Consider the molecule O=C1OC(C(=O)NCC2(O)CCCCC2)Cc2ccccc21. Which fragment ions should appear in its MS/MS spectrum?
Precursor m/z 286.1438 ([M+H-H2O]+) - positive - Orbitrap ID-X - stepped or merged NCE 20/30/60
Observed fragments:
**mid-size peaks** 55.054 [C4H7+], 91.054 [C7H7+], 93.070 [C7H9+], 103.054 [C8H7+], 131.049 [C9H7O+], 204.066 [C11H10NO3+]
**big peaks** 67.054 [C5H7+], 95.085 [C7H11+], 119.049 [C8H7O+], 147.044 [C9H7O2+], 192.066 [C10H10NO3+], 286.144 [C17H20NO3+]
